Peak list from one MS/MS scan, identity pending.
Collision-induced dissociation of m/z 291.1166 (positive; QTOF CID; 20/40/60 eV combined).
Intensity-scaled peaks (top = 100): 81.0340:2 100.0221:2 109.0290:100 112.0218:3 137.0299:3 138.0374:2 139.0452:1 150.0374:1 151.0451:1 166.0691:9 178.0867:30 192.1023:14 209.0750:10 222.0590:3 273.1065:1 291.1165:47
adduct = [M+H]+
formula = C15H18N2O2S
smiles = Cc1csc(C2CCCCN2C(=O)c2occc2C)n1
name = 2-(4-methyl-1,3-thiazol-2-yl)-1-(3-methylfuran-2-carbonyl)piperidine
